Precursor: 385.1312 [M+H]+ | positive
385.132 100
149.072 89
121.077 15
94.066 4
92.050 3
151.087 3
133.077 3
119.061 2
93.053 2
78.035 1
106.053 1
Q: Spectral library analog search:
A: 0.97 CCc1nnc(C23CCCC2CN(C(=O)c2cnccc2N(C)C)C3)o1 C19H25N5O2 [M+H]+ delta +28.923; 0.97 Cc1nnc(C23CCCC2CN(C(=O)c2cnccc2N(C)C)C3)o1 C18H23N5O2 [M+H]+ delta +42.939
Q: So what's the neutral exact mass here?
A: 384.1232
Q: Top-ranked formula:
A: C17H19F3N4OS
Q: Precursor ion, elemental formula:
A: C17H20F3N4OS+
Q: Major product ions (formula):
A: 149.072 C8H9N2O+
Q: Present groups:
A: amide; pyridine; piperidine; thiazole; trifluoromethyl
Q: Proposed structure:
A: CN(C)c1ccncc1C(=O)N1CCCC(c2nc(C(F)(F)F)cs2)C1
Q: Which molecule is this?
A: N,N-dimethyl-3-{3-[4-(trifluoromethyl)-1,3-thiazol-2-yl]piperidine-1-carbonyl}pyridin-4-amine
Q: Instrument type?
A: Bruker timsTOF Pro 2
Q: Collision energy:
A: 20/40/60 eV combined
Q: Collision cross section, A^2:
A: 179.5
